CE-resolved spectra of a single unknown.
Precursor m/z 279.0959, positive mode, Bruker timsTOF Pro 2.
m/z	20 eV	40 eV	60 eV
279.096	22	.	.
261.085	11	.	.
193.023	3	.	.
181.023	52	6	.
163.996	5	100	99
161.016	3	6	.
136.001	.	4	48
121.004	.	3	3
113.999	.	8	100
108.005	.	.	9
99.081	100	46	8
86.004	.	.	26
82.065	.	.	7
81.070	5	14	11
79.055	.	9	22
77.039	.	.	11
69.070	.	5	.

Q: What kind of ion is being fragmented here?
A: [M+H]+
Q: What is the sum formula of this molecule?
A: C11H13F3N2O3
Q: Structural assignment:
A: CC1(CNC(=O)c2ncoc2C(F)(F)F)CCCO1
